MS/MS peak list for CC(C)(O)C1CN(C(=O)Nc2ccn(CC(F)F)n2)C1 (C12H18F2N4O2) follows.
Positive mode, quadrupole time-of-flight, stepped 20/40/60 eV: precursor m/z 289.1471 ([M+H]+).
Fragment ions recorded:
Intense (> 30 %): 174.048 [C6H6F2N3O+]	203.075 [C7H9F2N4O+]	289.147 [C12H19F2N4O2+]
Moderate (5–30 %): 116.108 [C6H14NO+]	154.042	191.075 [C6H9F2N4O+]	271.137 [C12H17F2N4O+]
Faint (≤ 5 %): 98.097 [C6H12N+]	134.036
